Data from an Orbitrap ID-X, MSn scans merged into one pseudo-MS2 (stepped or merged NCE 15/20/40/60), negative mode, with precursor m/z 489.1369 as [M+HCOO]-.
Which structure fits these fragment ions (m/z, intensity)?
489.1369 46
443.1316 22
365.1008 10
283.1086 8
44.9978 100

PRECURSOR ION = C25H26FO7S-
FRAGMENTS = 443.1316 C24H24FO5S-
NEUTRAL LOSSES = CH2O2 (formic acid from the adduct) to 443.1316
FORMULA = C24H25FO5S
RDBE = 12
CLASS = Carbohydrates and carbohydrate conjugates
SMILES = Cc1ccc(C2OC(CO)C(O)C(O)C2O)cc1Cc1ccc(-c2ccc(F)cc2)s1
NAME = Canagliflozin
